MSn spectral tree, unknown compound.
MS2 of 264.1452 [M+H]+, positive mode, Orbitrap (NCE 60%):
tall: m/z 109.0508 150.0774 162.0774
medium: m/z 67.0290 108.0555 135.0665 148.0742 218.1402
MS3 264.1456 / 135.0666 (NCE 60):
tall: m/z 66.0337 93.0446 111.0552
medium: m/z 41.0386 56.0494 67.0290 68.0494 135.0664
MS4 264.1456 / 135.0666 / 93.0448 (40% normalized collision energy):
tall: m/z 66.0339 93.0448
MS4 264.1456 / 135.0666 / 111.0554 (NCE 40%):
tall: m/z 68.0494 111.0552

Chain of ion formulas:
C12H18N5O2+, minus C6H11NO2 gives C6H7N4+, minus CH2N2 gives C5H5N2+
- Formula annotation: C12H17N5O2
- SMILES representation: c1(NC(CCCC)C(=O)O)cc(C)nc2ncnn12
